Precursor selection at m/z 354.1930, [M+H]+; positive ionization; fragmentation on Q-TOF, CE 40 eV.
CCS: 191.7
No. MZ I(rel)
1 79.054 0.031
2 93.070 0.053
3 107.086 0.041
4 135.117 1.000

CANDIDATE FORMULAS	C19H23N5O2 (+1.6 ppm), C16H24FN5O3 (-1.7 ppm), C15H31NO6S (-4.2 ppm), C16H27N5O2S (-8.0 ppm), C17H33Cl2NO2 (-8.8 ppm); 35 CHNOPSFCl formulas within 10 ppm
FORMULA	C19H23N5O2
FRAGMENTS	135.117 C10H15+, 107.086 C8H11+, 93.070 C7H9+
SMILES	C1C2CC3CC1CC(NC(=O)Cn1nnn(-c4ccccc4)c1=O)(C2)C3
